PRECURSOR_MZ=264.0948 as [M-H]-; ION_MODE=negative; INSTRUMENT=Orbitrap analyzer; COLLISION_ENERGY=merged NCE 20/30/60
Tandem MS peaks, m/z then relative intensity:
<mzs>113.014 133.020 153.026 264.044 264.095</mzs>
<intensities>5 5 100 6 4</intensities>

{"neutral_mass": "265.1027", "formula": "C13H13F2N3O", "smiles": "O=C(CCn1cnc2cc(F)c(F)cc21)NC1CC1"}
